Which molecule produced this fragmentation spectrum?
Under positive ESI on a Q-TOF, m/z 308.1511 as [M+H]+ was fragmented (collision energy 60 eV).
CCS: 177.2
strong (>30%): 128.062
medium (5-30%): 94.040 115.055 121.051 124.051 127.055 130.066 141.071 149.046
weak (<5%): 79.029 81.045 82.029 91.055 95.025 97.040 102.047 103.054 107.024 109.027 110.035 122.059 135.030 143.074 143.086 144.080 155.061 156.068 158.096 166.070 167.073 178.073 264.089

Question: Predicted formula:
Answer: C17H17N5O
Question: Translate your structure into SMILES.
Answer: Cn1ncc2c(=O)[nH]c(N3Cc4ccccc4C4(CC4)C3)nc21
